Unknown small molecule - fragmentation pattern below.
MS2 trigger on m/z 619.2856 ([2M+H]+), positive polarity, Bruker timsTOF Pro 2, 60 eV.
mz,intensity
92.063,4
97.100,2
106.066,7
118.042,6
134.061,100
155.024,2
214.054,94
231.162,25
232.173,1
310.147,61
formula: C16H23NO3S
smiles: CS(=O)(=O)Cc1ccc(C(=O)NC2CCCCCC2)cc1
